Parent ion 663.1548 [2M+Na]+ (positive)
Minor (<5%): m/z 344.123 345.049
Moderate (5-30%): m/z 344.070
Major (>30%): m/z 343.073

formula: C15H16N2O4S
instrument: Bruker timsTOF Pro 2
collision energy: 20 eV
ccs: 259.8
